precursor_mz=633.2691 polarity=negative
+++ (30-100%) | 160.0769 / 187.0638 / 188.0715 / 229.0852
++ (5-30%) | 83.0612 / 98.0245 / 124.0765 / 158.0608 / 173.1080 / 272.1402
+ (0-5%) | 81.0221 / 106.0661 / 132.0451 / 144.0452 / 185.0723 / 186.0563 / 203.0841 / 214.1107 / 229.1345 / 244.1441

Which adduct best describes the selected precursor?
[2M-H]-
State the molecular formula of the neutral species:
C16H19N3O4
Formula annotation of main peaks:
272.1402 C15H18N3O2-; 244.1441 C14H18N3O-; 188.0715 C11H10NO2-; 160.0769 C10H10NO-; 158.0608 C10H8NO-; 124.0765 C7H10NO-; 106.0661 C7H8N-; 83.0612 C4H7N2-
Suggested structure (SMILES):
CC(C)c1noc(CCC(=O)Nc2cccc(CC(=O)O)c2)n1
Best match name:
2-(3-{3-[3-(propan-2-yl)-1,2,4-oxadiazol-5-yl]propanamido}phenyl)acetic acid
Instrument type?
Bruker timsTOF Pro 2
Which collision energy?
60 eV
Collision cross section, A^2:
249.3
